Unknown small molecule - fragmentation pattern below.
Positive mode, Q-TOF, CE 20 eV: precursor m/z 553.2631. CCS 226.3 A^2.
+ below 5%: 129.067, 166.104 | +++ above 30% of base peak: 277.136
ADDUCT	[2M+H]+
FORMULA	C15H17FN2O2
SMILES	O=C1CCC(C(=O)NCC2(c3ccc(F)cc3)CC2)N1
